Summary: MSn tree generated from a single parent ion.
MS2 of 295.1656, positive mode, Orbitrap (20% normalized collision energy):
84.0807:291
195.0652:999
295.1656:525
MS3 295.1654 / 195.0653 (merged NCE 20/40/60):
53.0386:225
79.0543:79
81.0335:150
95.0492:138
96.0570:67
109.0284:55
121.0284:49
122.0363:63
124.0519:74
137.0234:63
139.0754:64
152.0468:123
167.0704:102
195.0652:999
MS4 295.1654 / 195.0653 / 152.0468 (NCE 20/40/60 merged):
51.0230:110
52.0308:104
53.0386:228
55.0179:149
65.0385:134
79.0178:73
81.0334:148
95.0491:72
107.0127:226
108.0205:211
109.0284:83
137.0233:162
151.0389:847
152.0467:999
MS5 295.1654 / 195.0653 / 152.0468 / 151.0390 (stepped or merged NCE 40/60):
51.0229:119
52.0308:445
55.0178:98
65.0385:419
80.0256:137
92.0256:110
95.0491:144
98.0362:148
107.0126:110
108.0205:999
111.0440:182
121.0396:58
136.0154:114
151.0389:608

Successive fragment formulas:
C15H23N2O4+, minus C5H12N2 gives C10H11O4+, minus C2H3O gives C8H8O3+, minus H gives C8H7O3+
{"adduct": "[M+H]+", "formula": "C15H22N2O4", "name": "troxipide", "smiles": "COc1cc(C(=O)NC2CCCNC2)cc(OC)c1OC"}
